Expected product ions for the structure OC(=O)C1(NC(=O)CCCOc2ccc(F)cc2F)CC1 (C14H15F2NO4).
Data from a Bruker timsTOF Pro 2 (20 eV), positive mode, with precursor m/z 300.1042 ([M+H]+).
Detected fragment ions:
INTENSE [over 30%] | 199.0575 [C10H9F2O2+]
MODERATE [5 to 30%] | 102.0558 [C4H8NO2+] 124.0760 [C7H10NO+] 157.0467 [C8H7F2O+] 170.0825 254.0989 [C13H14F2NO2+] 282.0939 [C14H14F2NO3+]
FAINT [up to 5%] | 143.0316 [C7H5F2O+] 171.0628 [C9H9F2O+] 300.1036 [C14H16F2NO4+]
